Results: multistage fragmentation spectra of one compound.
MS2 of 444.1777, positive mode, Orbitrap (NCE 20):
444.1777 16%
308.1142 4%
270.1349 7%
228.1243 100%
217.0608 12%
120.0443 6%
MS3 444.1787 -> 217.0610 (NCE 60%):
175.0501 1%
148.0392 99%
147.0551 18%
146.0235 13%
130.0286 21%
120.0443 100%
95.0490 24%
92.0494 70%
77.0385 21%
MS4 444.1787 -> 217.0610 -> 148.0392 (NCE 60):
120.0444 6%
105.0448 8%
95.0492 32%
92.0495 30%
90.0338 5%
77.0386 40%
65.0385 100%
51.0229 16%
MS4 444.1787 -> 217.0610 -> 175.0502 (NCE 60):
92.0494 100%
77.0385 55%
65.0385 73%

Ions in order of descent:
C23H22N7O3+ -(C12H13N5)-> C11H9N2O3+ -(C3H3NO)-> C8H6NO2+
C23H22N7O3+ -(C12H13N5)-> C11H9N2O3+ -(C2H2O)-> C9H7N2O2+
ADDUCT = [M+H]+
FORMULA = C23H21N7O3
CLASS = Benzodiazepines
SMILES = O=C(CC1NC(=O)c2ccccc2NC1=O)Nc1n[nH]c(CCc2c[nH]c3ccccc23)n1
